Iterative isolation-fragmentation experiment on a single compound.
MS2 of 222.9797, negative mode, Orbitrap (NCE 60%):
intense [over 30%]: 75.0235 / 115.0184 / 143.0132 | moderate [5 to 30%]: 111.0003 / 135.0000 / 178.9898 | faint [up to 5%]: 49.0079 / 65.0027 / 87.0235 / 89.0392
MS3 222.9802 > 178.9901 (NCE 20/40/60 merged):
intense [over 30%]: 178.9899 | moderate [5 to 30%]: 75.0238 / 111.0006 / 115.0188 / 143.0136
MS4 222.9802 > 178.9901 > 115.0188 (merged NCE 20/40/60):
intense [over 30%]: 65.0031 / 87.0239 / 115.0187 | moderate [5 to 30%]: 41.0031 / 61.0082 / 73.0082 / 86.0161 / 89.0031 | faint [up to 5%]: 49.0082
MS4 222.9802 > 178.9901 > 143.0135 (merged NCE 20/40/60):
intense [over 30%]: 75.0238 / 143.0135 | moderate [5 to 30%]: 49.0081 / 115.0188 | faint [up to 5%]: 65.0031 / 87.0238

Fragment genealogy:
C10H4ClO4- -(CO2)-> C9H4ClO2- -(CHClO)-> C8H3O-
C10H4ClO4- -(CO2)-> C9H4ClO2- -(ClH)-> C9H3O2-
Adduct: [M-H]-
Formula: C10H5ClO4
Smiles: O=C(O)c1cc(=O)c2cc(Cl)ccc2o1
